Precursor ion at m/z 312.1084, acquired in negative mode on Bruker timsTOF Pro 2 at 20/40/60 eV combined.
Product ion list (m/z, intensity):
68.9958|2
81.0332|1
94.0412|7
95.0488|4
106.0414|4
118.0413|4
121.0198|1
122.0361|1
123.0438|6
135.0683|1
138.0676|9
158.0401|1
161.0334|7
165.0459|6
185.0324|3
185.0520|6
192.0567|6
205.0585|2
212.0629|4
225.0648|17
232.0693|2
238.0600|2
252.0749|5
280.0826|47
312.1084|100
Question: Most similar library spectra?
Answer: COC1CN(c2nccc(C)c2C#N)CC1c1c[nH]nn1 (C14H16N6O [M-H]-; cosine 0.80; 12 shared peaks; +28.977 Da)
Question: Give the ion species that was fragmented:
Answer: [M-H]-
Question: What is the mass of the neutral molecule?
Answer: 313.1150
Question: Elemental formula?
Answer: C13H14F3N5O
Question: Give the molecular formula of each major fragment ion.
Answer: 280.0826 C12H9F3N5-, 225.0648 C11H8F3N2-, 185.0324 C8H4F3N2-, 161.0334 C6H4F3N2-, 138.0676 C6H8N3O-, 118.0413 C6H4N3-, 106.0414 C5H4N3-, 94.0412 C4H4N3-
Question: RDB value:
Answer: 8
Question: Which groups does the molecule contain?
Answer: methoxy, pyridine, pyrrolidine, trifluoromethyl
Question: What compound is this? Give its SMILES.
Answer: COC1CN(c2ncccc2C(F)(F)F)CC1c1c[nH]nn1
Question: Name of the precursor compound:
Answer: 2-[(3S,4S)-3-methoxy-4-(1H-1,2,3-triazol-4-yl)pyrrolidin-1-yl]-3-(trifluoromethyl)pyridine
